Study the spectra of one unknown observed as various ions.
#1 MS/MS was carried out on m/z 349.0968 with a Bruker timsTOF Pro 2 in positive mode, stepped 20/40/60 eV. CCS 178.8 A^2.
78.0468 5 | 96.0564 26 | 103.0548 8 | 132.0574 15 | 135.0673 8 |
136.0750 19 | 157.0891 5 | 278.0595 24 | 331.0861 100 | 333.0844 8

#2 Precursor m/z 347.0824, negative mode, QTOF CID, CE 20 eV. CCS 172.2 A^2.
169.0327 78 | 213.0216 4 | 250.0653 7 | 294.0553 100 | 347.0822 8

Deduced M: 348.0895 from 349.0968 as [M+H]+; 348.0897 from 347.0824 as [M-H]-.
FORMULA	C15H16N4O4S
FRAGMENTS	from the [M-H]- precursor, 294.0553 C12H12N3O4S-; 250.0653 C11H12N3O2S-; 213.0216 C9H9O4S-; 169.0327 C8H9O2S-
SMILES	CCc1ccc(S(=O)(=O)Nc2ccn(CCC#N)n2)cc1C(=O)O
NAME	5-{[1-(2-cyanoethyl)-1H-pyrazol-3-yl]sulfamoyl}-2-ethylbenzoic acid
